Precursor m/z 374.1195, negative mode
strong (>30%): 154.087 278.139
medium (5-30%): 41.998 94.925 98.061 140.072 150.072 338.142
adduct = [M+Cl]-
neutral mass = 339.1495
formula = C18H18FN5O
diagnostic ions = 41.998 = cyanate
smiles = Cn1cc(-c2nn(C)cc2C(=O)Nc2ccc(F)c(C3CC3)c2)cn1
instrument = Orbitrap ID-X, MSn scans merged into one pseudo-MS2
collision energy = merged NCE 15/20/40/60
